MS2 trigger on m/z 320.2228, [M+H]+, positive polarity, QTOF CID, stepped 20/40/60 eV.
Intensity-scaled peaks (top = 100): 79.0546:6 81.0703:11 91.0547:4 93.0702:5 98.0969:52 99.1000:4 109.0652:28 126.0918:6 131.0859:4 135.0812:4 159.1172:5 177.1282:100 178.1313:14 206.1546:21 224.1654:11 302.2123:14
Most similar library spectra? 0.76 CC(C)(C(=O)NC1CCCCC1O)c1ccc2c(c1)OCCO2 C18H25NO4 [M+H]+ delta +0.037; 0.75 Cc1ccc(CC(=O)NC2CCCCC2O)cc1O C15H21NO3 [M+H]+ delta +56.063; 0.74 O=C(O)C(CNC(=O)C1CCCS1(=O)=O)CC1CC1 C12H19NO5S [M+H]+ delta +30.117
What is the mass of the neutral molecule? 319.2147
Formulas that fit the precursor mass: C16H30FNO4 (-1.1 ppm), C19H29NO3 (+2.4 ppm), C17H26FN5 (-5.3 ppm), C13H30N5O2P (+5.7 ppm), C12H26FN7O2 (+7.3 ppm); 10 CHNOPSFCl formulas within 10 ppm
Q: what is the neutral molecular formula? C19H29NO3
Assign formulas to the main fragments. 302.2123 C19H28NO2+; 206.1546 C13H20NO+; 177.1282 C12H17O+; 109.0652 C7H9O+; 98.0969 C6H12N+
What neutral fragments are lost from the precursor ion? H2O (water) to 302.2123
Translate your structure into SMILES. CCc1ccc(C2CC(C)CCN2C(=O)CC2(O)CCCC2)o1
